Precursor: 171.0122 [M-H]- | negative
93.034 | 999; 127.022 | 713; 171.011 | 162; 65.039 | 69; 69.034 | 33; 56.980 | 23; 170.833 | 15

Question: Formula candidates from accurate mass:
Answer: C7H8O3S (+0.4 ppm), C5H2F2N4O (-1.1 ppm), C5H10F2S2 (+1.6 ppm)
Question: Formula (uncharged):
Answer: C7H8O3S
Question: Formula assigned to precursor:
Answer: C7H7O3S-
Question: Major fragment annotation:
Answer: 127.022 C6H7OS-
Question: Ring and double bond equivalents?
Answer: 4
Question: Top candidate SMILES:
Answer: Cc1ccc(C(O)C(=O)O)s1
Question: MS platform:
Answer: Orbitrap ID-X
Question: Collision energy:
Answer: NCE 20%
